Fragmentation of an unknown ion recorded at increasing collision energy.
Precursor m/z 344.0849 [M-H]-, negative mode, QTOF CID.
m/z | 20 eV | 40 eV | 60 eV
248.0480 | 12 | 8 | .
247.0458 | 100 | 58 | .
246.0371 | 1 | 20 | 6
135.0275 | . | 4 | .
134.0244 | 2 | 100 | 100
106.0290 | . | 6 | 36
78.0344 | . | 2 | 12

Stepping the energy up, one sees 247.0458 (C13H7F2NO2-) lose its lead to 134.0244 (C7H4NO2-).
What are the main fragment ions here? 247.0458 C13H7F2NO2-; 246.0371 C13H6F2NO2-; 134.0244 C7H4NO2-; 106.0290 C6H4NO-; 78.0344 C5H4N-
Which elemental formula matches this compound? C17H13F2N3O3
Structure, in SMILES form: Cc1noc(COc2ccc(NC(=O)c3ccc(F)c(F)c3)cc2)n1
